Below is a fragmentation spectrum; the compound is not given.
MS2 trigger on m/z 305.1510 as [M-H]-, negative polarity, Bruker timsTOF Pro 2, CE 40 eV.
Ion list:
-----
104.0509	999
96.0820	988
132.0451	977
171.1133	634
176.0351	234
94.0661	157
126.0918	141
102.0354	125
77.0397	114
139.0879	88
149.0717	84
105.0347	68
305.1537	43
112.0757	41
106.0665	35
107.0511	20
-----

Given [M-H]-, one obtains M = 305.1510 + 1.0073 = 306.1583 Da.
Taking C16H22N2O4 from the 25 candidates at 10 ppm (+1.0 ppm error, RDBE 7).
Interpretation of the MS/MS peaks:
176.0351 C9H6NO3-, loss of C7H15NO
171.1133 C8H15N2O2-, loss of C8H6O2
132.0451 C8H6NO-, loss of C8H15NO3
126.0918 C7H12NO-, loss of C9H9NO3
104.0509 C7H6N-, loss of C9H15NO4
102.0354 C7H4N-, loss of C9H17NO4
96.0820 C6H10N-, loss of C10H11NO4
94.0661 C6H8N-, loss of C10H13NO4
77.0397 C6H5-, loss of C10H16N2O4
Fragment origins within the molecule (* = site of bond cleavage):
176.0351 *C(=O)NCc1cccc(C(=O)O)c1
171.1133 *NC(=O)N1CC(OC)CCC1C
126.0918 *N1CC(OC)CCC1C
104.0509 *NCc1cccc(*)c1
Conclusion: 3-{[(5-methoxy-2-methylpiperidine-1-carbonyl)amino]methyl}benzoic acid, C16H22N2O4, c1ccc(C(=O)O)cc1CNC(=O)N1CC(OC)CCC1C.
